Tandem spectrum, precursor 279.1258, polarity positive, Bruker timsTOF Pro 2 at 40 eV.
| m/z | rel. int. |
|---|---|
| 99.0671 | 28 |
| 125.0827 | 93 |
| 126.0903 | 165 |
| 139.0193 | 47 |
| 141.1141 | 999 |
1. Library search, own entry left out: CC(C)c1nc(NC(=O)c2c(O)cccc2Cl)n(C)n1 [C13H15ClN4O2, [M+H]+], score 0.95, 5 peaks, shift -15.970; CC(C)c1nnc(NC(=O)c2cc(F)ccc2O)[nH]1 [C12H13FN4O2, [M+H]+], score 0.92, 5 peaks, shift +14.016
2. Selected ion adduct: [M+H]+
3. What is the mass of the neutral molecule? 278.1179
4. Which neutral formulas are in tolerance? C13H15FN4O2 (+2.2 ppm), C10H19ClF4N2 (+4.4 ppm), C16H14N4O (+6.3 ppm), C16H22S2 (+8.0 ppm); 21 CHNOPSFCl formulas within 10 ppm
5. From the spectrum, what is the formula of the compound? C13H15FN4O2
6. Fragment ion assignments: 141.1141 C6H13N4+, 139.0193 C7H4FO2+, 125.0827 C5H9N4+
7. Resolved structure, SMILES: CC(C)c1nc(NC(=O)c2c(O)cccc2F)n(C)n1
8. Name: 2-fluoro-6-hydroxy-N-[1-methyl-3-(propan-2-yl)-1H-1,2,4-triazol-5-yl]benzamide
